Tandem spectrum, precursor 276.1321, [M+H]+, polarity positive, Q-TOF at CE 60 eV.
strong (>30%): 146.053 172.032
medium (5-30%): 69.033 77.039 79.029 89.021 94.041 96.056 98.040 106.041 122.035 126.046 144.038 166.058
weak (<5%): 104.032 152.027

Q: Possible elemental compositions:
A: C12H16F3N3O (+1.0 ppm), C10H13N9O (+1.9 ppm), C12H19F2N3S (-7.1 ppm), C12H22ClN3S (+9.2 ppm); 16 CHNOPSFCl formulas within 10 ppm
Q: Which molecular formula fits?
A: C12H16F3N3O
Q: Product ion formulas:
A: 172.032 C6H4F2N3O+; 126.046 C5H5FN3+; 122.035 C5H4N3O+; 79.029 C4H3N2+; 69.033 C4H5O+
Q: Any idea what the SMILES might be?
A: CC(CC(=O)Nc1[nH]nc(C(F)(F)F)c1C)C1CC1
